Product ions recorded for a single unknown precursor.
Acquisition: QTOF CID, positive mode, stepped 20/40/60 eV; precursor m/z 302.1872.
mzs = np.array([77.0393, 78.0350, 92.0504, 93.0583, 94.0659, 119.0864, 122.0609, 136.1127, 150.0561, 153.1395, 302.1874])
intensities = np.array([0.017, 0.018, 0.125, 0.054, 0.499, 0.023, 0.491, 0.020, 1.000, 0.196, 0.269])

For [M+H]+ the neutral molecule weighs 302.1872 - 1.0073 = 301.1799.
Note: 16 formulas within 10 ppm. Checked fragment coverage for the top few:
C14H24FN3O3 -0.8 ppm, 58%
C17H23N3O2 +3.0 ppm, 99%
C10H20FN9O +8.1 ppm, 58%
Scoring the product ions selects C17H23N3O2 (mass error +3.0 ppm, RDBE 8).
Consistent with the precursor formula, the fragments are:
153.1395 C9H17N2+, loss of C8H7NO2
122.0609 C7H8NO+, loss of C10H16N2O
94.0659 C6H8N+, loss of C11H16N2O2
93.0583 C6H7N+, loss of C11H17N2O2
92.0504 C6H6N+, loss of C11H18N2O2
Hit: 1-{[3-(3,5-dimethylcyclohexyl)-1,2,4-oxadiazol-5-yl]methyl}-4-methyl-1,2-dihydropyridin-2-one, C17H23N3O2, Cc1ccn(Cc2nc(C3CC(C)CC(C)C3)no2)c(=O)c1
